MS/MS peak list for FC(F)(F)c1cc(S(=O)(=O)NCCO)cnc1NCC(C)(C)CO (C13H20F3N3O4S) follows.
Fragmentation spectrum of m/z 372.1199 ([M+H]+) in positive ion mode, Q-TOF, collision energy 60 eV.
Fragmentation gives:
**DOMINANT [30-100%]** 128.0316, 134.0218, 141.0269
**INTERMEDIATE [5-30%]** 114.0156, 123.0357, 143.0425, 146.0226, 149.0333, 154.0338, 155.0420 [C7H5F2N2+], 161.0328 [C6H4F3N2+], 162.0402, 174.0402, 177.0277, 179.0437, 207.9879
